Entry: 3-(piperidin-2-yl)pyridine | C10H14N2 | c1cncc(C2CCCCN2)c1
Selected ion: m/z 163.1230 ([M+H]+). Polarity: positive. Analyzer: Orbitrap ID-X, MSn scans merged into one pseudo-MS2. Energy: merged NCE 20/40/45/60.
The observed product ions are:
163.123	100 [C10H15N2+]
130.065	98 [C9H8N+]
118.065	74 [C8H8N+]
117.057	60 [C8H7N+]
91.054	45 [C7H7+]
65.039	40 [C5H5+]
92.049	36 [C6H6N+]
94.065	35 [C6H8N+]
89.038	33 [C7H5+]
103.054	24 [C8H7+]
90.046	20 [C7H6+]
77.038	17 [C6H5+]
146.096	14 [C10H12N+]
93.057	13 [C6H7N+]
51.023	10 [C4H3+]
